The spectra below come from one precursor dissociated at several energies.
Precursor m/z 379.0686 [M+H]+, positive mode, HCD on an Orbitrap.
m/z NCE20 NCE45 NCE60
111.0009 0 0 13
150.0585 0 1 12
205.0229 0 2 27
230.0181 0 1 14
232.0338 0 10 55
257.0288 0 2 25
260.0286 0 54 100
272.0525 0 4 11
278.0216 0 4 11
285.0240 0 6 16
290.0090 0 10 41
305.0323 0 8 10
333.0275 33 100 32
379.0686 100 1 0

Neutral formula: C16H15FN4O2S2. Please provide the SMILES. CCOC(=O)c1sc2nc(SC)nc(Nc3ccc(F)cc3)c2c1N.
